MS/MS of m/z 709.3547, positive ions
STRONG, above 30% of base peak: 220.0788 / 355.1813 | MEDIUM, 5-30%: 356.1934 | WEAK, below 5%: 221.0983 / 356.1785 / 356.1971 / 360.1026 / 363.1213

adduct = [2M+H]+
formula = C21H23FN2O2
precursor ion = C42H47F2N4O4+
fragments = 355.1813 C21H24FN2O2+
instrument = Bruker timsTOF Pro 2
collision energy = 20 eV
ccs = 264.6
